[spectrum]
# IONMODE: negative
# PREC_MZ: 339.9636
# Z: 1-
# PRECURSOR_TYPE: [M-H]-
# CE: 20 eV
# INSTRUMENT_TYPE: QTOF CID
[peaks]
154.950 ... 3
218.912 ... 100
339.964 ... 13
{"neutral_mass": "340.9721", "formula": "C13H12BrNO3S", "smiles": "Cc1ccc(O)c(NS(=O)(=O)c2ccc(Br)cc2)c1"}
